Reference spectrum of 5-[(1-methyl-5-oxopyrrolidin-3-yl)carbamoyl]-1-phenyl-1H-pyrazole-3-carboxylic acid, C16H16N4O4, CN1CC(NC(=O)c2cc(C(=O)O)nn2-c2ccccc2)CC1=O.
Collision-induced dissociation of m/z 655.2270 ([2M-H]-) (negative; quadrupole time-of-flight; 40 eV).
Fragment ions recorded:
65.9992/0.02
143.0626/0.31
159.0582/0.05
186.0690/0.24
187.0520/1.00
230.0554/0.02
256.1084/0.07
283.1200/0.40
327.1099/0.40
